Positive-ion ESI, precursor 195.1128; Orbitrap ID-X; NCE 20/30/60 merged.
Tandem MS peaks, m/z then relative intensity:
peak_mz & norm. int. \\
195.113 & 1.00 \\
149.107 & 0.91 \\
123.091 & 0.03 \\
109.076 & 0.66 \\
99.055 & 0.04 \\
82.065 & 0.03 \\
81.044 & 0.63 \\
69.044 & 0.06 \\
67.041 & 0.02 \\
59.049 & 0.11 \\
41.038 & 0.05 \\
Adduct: [M+H]+
Neutral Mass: 194.1055
Formula: C10H14N2O2
Groups: carboxylic acid; pyrazole
Smiles: C1(c2ccn(C(C)(C)C(=O)O)n2)CC1
